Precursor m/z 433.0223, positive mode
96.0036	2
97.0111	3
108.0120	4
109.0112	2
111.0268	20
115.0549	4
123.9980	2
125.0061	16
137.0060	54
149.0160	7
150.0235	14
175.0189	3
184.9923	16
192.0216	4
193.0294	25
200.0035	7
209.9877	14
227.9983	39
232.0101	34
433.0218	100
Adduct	[M+H]+
Neutral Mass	432.0136
Candidate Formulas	C17H18Cl2N2O3S2 (+3.3 ppm), C10H11F3N6O6S2 (+3.9 ppm), C24H11ClFO3P (+7.4 ppm); 366 CHNOPSFCl formulas within 10 ppm
Formula	C17H18Cl2N2O3S2
Fragments	232.0101 C8H10NO3S2+; 227.9983 C10H8Cl2NO+; 137.0060 C7H5OS+
Rdbe	9
Smiles	c1cc2c(c(Cl)c1Cl)CCN(C(=O)c1ccc(CCNS(C)(=O)=O)s1)C2
Instrument	Bruker timsTOF Pro 2
Collision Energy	20/40/60 eV combined
Ccs	195.0
